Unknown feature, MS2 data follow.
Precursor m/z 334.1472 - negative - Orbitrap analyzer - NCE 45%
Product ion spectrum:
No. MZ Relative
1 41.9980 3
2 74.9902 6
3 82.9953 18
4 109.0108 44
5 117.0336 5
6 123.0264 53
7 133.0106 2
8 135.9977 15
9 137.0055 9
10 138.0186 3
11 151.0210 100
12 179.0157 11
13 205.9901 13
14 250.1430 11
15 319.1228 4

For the [M-H]- case the neutral comes to 334.1472 + 1.0073 = 335.1545 Da.
Candidate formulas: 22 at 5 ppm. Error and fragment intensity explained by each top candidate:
C11H22FN7O2S +1.5 ppm, 93%
C18H25NO3S -3.1 ppm, 100%
C16H24F3NOS +4.2 ppm, 91%
C14H21N7OS +4.9 ppm, 90%
With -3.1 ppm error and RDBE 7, C18H25NO3S fits the fragments better than the alternatives.
So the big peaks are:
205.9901 C9H4NO3S-, loss of C9H20
179.0157 C9H7O2S-, loss of C9H17NO
151.0210 C8H7OS-, loss of C10H17NO2
135.9977 C7H4OS-, loss of C11H20NO2
123.0264 C7H7S-, loss of C11H17NO3
109.0108 C6H5S-, loss of C12H19NO3
82.9953 C4H3S-, loss of C14H21NO3
Best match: C(C(CC)CCCC)N1C(=O)C(O)=C(C(C)=O)C1c1cccs1 [C18H25NO3S]
